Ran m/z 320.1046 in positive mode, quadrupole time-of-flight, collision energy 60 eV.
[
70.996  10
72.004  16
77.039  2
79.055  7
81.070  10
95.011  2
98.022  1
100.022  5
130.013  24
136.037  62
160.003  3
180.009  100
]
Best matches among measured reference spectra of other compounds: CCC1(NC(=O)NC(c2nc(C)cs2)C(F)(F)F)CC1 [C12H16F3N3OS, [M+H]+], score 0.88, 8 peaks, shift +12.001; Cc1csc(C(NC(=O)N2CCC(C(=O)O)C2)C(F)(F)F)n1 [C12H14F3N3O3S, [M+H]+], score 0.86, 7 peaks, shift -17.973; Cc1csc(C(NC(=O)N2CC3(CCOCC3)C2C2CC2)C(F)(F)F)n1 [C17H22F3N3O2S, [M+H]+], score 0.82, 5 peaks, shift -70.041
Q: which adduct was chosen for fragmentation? [M+H]+
Neutral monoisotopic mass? 319.0966
What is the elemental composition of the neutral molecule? C13H16F3N3OS
Precursor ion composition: C13H17F3N3OS+
Key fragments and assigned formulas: 180.009 C6H5F3NS+, 100.022 C4H6NS+, 81.070 C6H9+
Structure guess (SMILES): Cc1csc(C(NC(=O)NC2CC3CC3C2)C(F)(F)F)n1
